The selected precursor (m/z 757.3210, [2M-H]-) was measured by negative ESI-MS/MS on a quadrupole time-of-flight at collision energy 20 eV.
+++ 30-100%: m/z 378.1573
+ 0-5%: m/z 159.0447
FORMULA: C20H21N5O3
RDBE: 13
SMILES: c1ccc(C(=O)NCC)cc1NC(=O)COc1ccc(-c2ncnn2C)cc1
